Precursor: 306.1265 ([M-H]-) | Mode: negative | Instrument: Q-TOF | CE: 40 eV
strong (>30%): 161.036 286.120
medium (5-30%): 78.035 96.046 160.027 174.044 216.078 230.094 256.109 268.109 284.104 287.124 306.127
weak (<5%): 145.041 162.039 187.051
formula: C15H18FN3O3
groups: alcohol; aniline nitrogen; benzene ring; pyrrolidine; pyrimidine
smiles: O=c1c2ccccc2nc(N2CCC(F)(CO)C2)n1CCO
